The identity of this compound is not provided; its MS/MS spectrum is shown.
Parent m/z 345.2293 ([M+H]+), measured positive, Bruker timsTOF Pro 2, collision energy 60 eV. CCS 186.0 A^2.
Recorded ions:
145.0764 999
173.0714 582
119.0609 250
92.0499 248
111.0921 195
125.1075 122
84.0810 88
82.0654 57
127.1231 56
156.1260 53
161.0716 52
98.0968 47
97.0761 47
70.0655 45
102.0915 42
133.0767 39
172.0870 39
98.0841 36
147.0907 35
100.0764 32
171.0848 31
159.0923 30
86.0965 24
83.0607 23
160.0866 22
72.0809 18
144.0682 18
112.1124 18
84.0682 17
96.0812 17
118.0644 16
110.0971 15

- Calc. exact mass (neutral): 344.2212
- Which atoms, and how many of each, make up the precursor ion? C19H29N4O2+
- Dominant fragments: 173.0714 C10H9N2O+; 145.0764 C9H9N2+; 119.0609 C7H7N2+
- What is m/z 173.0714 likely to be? C10H9N2O+
- Neutral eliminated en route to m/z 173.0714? C9H20N2O
- What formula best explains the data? C19H28N4O2
- How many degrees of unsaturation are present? 8
- Which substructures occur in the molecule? alcohol; tertiary amine; pyridine; piperazine; pyrimidine
- What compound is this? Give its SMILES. c1ccn2c(=O)cc(CN3CCN(CC(C)O)C(CC)C3)nc2c1C
